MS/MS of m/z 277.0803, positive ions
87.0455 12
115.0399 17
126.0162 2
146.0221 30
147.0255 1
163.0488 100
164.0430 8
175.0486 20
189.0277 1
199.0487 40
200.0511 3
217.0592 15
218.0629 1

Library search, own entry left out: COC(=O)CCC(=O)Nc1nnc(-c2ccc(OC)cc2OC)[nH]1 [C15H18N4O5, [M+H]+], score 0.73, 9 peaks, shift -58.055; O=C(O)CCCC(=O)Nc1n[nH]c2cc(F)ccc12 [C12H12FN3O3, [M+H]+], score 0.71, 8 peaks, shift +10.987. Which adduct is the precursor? [M+H]+. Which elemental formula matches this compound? C11H11F3N2O3. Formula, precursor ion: C11H12F3N2O3+. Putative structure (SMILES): COC(=O)CCC(=O)Nc1cc(C(F)(F)F)ccn1. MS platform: Bruker timsTOF Pro 2. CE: 40 eV. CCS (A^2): 154.7.
